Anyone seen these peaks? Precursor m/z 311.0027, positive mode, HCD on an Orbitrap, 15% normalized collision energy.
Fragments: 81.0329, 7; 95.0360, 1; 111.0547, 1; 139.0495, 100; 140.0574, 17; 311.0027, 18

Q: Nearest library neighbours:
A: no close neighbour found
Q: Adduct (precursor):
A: [M+H]+
Q: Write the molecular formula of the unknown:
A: C12H11BrN2O3
Q: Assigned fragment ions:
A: 140.0574 C6H8N2O2+; 139.0495 C6H7N2O2+; 81.0329 C5H5O+
Q: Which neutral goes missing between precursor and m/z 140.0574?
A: C6H4BrO
Q: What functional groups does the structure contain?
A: amide; benzene ring; furan; aryl bromide
Q: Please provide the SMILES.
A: NNC(=O)c1ccc(COc2ccccc2Br)o1
